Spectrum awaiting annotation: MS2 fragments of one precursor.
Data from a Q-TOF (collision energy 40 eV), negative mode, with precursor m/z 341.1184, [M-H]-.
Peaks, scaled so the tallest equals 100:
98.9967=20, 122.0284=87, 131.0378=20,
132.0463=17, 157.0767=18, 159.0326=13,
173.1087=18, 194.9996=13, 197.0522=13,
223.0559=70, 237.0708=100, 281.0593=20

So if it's [M-H]-, the molecule itself is 341.1184 + 1.0073 = 342.1257 Da.
Mass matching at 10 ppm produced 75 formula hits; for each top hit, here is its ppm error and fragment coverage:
C15H22N2O5S +2.1 ppm, 100%
C17H19N4O2P +3.3 ppm, 95%
C10H23ClN6O3S +4.6 ppm, 96%
C9H23N6O4PS +5.2 ppm, 96%
Most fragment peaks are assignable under C15H22N2O5S, so it is kept (+2.1 ppm, RDBE 6).
Here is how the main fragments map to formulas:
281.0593 C12H13N2O4S-, loss of C3H8O
237.0708 C11H13N2O2S-, loss of C4H8O3
223.0559 C10H11N2O2S-, loss of C5H10O3
131.0378 C8H5NO-, loss of C7H16NO4S
122.0284 C3H8NO2S-, loss of C12H13NO3
Which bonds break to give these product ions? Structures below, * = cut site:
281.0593 *C(=O)CNC(=O)c1cccc(S(=O)(=O)NC(C)C)c1
131.0378 *CNC(=O)c1cccc(*)c1
122.0284 *S(=O)(=O)NC(C)C
Formula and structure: C15H22N2O5S; c1ccc(C(=O)NCC(=O)OC(C)C)cc1S(=O)(=O)NC(C)C
